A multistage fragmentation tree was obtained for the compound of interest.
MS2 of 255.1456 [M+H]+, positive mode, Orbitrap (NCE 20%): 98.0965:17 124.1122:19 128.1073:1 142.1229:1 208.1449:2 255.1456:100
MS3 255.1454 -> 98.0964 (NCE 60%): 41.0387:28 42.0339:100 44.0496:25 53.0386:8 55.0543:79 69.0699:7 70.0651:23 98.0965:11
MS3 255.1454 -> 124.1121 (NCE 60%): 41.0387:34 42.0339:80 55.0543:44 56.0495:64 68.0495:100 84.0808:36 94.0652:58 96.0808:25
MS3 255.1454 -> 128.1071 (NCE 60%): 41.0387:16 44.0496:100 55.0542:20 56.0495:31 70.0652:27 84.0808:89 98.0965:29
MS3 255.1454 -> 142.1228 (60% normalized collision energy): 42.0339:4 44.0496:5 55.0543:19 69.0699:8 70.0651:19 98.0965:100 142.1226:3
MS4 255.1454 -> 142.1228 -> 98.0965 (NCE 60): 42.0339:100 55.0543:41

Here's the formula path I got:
C11H19N4O3+ -(C5H7N3O3)-> C6H12N+
C11H19N4O3+ -(C3H5N3O3)-> C8H14N+
C11H19N4O3+ -(C4H5N3O2)-> C7H14NO+
C11H19N4O3+ -(C3H3N3O2)-> C8H16NO+ -(C2H4O)-> C6H12N+
1. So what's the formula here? C11H18N4O3
2. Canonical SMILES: O=[N+]([O-])c1nccn1CC(O)CN1CCCCC1
3. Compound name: Pimonidazole
